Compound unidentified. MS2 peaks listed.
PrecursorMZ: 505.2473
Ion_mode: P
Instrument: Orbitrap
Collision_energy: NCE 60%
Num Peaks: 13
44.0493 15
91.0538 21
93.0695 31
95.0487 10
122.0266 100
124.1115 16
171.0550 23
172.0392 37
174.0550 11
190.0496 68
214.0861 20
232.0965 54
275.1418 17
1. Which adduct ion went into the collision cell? [M+H]+
2. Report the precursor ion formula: C25H37N4O5S+
3. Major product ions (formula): 275.1418 C12H23N2O3S+; 214.0861 C13H12NO2+; 172.0392 C10H6NO2+; 171.0550 C10H7N2O+; 124.1115 C8H14N+; 122.0266 C3H8NO2S+; 93.0695 C7H9+; 91.0538 C7H7+
4. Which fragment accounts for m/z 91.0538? C7H7+
5. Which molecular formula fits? C25H36N4O5S
6. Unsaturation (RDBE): 10
7. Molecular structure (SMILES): CC(C)n1c(=O)c(C(=O)NC2CC3CCC(C2)N3CC(O)CN(C)S(C)(=O)=O)cc2ccccc21
8. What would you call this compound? Velusetrag
